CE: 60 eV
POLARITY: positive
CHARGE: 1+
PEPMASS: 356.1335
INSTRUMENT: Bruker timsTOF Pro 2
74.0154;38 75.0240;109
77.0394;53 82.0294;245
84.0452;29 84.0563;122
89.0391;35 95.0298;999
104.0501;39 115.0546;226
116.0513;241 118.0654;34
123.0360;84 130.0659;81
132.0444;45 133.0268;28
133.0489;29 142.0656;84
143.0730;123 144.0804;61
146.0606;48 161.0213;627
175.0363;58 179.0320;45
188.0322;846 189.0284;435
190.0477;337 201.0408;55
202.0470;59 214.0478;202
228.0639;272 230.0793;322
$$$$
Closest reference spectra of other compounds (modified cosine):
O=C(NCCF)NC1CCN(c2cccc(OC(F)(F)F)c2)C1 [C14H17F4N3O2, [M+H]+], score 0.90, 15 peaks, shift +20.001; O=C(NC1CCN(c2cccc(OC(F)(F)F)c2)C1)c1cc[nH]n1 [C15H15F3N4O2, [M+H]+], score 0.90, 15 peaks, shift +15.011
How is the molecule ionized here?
[M+H]+
Monoisotopic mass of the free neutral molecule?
355.1256
Possible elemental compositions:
C16H20F2N3O2P (+0.3 ppm), C7H18ClF4N9O (+0.9 ppm), C15H16F3N5O2 (+1.7 ppm), C20H19ClFN3 (+3.0 ppm); 75 CHNOPSFCl formulas within 10 ppm
Assigned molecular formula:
C15H16F3N5O2
What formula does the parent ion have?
C15H17F3N5O2+
Annotate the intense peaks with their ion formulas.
230.0793 C11H11F3NO+; 228.0639 C11H9F3NO+; 190.0477 C8H7F3NO+; 188.0322 C8H5F3NO+; 161.0213 C7H4F3O+
Lost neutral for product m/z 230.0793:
C4H6N4O
Ring/double-bond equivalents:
9
Best-matching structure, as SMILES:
Cn1nncc1C(=O)NC1CCN(c2cccc(OC(F)(F)F)c2)C1
